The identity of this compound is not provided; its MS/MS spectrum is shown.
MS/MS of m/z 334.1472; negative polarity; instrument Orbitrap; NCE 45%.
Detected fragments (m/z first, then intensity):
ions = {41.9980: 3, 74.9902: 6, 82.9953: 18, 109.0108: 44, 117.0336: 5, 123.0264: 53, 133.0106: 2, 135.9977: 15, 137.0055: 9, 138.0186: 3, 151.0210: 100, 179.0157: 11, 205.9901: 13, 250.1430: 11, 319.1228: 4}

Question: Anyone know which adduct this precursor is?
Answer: [M-H]-
Question: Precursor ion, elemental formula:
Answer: C18H24NO3S-
Question: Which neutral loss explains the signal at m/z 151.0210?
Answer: C10H17NO2
Question: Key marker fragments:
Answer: 41.9980 = cyanate
Question: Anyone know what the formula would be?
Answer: C18H25NO3S
Question: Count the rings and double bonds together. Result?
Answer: 7
Question: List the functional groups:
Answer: lactam, ketone, thiophene
Question: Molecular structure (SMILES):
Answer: CCCCC(CC)CN1C(=O)C(O)=C(C(C)=O)C1c1cccs1
